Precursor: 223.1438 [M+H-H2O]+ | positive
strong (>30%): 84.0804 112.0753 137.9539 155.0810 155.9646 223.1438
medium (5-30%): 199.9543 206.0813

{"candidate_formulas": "C10H22F2N2S (-0.4 ppm), C12H20N2O3 (-1.3 ppm), C6H21N6O2P (+3.0 ppm); 4 CHNOPSFCl formulas within 5 ppm", "formula": "C12H20N2O3", "fragments": "155.0810 C7H11N2O2+, 112.0753 C6H10NO+, 84.0804 C5H10N+", "diagnostic_ions": "84.0804 = tetrahydropyridinium (piperidine type)", "groups": "carboxylic acid, urea, piperidine", "name": "1-(cyclopentylcarbamoyl)piperidine-3-carboxylic acid", "smiles": "O=C(O)C1CCCN(C(=O)NC2CCCC2)C1", "instrument": "Orbitrap ID-X", "collision_energy": "NCE 20%"}
